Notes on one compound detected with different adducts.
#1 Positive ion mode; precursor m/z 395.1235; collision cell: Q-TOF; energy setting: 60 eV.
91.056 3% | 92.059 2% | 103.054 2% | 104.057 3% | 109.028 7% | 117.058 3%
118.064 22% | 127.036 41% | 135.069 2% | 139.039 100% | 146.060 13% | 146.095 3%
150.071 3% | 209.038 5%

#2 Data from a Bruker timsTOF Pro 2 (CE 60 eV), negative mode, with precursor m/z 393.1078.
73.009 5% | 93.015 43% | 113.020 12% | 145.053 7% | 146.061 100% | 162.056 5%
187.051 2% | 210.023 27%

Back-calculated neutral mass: 394.1162 from 395.1235 as [M+H]+, 394.1151 from 393.1078 as [M-H]-.
Formula: C19H20F2N2O3S
Fragments: from the [M-H]- precursor, 210.023 C9H8NO3S-, 146.061 C9H8NO-, 145.053 C9H7NO-, 113.020 C6H3F2-
Smiles: CC(C)C(NS(=O)(=O)c1ccc2c(c1)C(=O)NCC2)c1ccc(F)cc1F
